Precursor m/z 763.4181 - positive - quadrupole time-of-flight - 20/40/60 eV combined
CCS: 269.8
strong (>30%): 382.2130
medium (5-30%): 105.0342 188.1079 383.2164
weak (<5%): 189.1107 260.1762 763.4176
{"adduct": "[2M+H]+", "formula": "C22H27N3O3", "diagnostic_ions": "105.0342 = benzoyl", "smiles": "CC(C)c1cc(C(=O)N(C)C2CCN(C(=O)c3ccccc3)CC2)cc(O)n1"}
